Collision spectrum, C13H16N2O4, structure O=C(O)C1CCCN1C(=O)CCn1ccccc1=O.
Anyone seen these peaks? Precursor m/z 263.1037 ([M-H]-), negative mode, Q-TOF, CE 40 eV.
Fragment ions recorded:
94.0306 (999, C5H4NO-), 122.0585 (83), 124.0752 (61, C7H10NO-), 168.0668 (39, C8H10NO3-)
